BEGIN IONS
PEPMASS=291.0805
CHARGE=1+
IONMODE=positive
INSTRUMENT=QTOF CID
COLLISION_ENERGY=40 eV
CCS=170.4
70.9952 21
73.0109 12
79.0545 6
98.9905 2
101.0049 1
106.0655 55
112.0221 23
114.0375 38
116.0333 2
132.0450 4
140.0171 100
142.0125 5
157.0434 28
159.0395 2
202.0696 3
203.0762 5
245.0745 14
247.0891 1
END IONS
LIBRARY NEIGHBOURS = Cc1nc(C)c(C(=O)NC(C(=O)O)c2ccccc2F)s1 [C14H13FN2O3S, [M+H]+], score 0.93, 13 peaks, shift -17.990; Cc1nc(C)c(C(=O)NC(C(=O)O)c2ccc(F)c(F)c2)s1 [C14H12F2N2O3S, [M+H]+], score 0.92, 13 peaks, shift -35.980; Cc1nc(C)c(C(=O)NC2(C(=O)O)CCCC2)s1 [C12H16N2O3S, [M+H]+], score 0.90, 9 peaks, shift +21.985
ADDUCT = [M+H]+
FORMULA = C14H14N2O3S
SMILES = Cc1nc(C)c(C(=O)NC(C(=O)O)c2ccccc2)s1
